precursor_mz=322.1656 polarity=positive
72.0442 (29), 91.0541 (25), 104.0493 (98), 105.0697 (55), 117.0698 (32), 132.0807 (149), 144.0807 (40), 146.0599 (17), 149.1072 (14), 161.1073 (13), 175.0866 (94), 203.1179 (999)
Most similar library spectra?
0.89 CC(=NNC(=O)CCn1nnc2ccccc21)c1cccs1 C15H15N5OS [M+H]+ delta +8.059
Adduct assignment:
[M+H]+
Formula:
C18H19N5O
Q: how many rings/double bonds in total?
12
Which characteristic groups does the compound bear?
amide, benzene ring
Annotation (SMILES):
c1cccc(C(CC)=NNC(=O)CCn2nnc3ccccc32)c1
MS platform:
Orbitrap ID-X
Energy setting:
NCE 30
